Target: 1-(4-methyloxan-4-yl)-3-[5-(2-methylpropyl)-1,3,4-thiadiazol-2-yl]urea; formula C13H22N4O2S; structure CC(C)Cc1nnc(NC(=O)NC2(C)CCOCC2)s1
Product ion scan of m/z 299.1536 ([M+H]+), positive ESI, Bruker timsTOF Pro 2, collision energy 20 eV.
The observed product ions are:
{"msms": [[116.1078, 4, "C6H14NO+"], [158.0753, 100, "C6H12N3S+"], [184.0541, 19, "C7H10N3OS+"], [201.0810, 8, "C7H13N4OS+"], [299.1544, 29, "C13H23N4O2S+"]]}
Ion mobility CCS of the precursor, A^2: 176.4
